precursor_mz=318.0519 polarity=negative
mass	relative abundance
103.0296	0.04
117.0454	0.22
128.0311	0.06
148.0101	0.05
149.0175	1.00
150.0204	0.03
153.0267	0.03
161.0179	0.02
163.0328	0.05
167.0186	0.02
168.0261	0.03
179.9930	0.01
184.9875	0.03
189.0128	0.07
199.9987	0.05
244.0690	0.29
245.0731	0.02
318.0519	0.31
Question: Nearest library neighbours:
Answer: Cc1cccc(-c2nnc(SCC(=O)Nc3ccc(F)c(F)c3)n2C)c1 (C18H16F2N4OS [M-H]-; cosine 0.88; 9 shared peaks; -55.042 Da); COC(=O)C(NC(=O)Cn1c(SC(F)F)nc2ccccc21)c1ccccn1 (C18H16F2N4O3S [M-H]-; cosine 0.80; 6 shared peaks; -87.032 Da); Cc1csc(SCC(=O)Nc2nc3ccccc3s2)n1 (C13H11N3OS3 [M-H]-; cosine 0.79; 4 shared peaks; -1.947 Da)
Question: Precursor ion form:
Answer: [M-H]-
Question: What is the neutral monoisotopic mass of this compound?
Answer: 319.0591
Question: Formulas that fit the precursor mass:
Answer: C15H11F2N3OS (+0.3 ppm), C14H16ClF2NOS (-5.5 ppm), C11H11F2N3O6 (-7.6 ppm), C17H9F4NO (-8.9 ppm); 75 CHNOPSFCl formulas within 10 ppm
Question: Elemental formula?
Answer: C15H11F2N3OS
Question: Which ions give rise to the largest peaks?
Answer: 189.0128 C9H5N2OS-, 149.0175 C7H5N2S-, 117.0454 C7H5N2-
Question: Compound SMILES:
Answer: O=C(CSc1ncc2ccccn12)Nc1ccc(F)c(F)c1
Question: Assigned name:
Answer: N-(3,4-difluorophenyl)-2-{imidazo[1,5-a]pyridin-3-ylsulfanyl}acetamide
Question: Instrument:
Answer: Bruker timsTOF Pro 2
Question: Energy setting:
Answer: stepped 20/40/60 eV
Question: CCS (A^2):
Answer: 176.4
